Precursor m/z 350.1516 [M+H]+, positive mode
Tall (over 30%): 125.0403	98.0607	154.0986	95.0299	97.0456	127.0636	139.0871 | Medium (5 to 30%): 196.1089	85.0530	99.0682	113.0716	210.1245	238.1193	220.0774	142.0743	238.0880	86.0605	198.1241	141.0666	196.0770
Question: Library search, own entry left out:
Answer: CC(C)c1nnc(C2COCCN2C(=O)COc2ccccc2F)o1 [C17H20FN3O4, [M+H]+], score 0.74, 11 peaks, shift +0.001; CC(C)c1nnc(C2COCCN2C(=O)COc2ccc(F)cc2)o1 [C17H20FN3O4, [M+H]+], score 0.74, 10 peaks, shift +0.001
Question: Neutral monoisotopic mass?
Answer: 349.1438
Question: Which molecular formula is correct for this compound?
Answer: C17H20FN3O4
Question: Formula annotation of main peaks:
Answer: 127.0636 C6H9NO2+; 125.0403 C7H6FO+; 98.0607 C5H8NO+; 97.0456 C6H6F+; 95.0299 C6H4F+
Question: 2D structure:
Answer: c1cc(OCC(=O)N2CCOC(c3nnc(C(C)C)o3)C2)ccc1F
Question: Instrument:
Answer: Bruker timsTOF Pro 2
Question: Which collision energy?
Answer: 40 eV
Question: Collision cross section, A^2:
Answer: 173.9
